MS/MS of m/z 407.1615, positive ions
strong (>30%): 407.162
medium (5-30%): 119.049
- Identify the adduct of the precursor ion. [M+H]+
- Formula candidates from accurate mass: C24H18N6O (0.0 ppm), C12H25ClF2N6O5 (-0.2 ppm), C17H30ClF3O3S (-3.5 ppm); 79 CHNOPSFCl formulas within 5 ppm
- Composition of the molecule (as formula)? C24H18N6O
- Interpreted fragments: 119.049 C8H7O+
- Elucidated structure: n1c(-c2ccc(NC(=O)c3ccccc3C)cc2)ccc2nnc(-c3ccccn3)n12
- Which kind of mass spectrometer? Orbitrap ID-X
- Which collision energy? NCE 20%
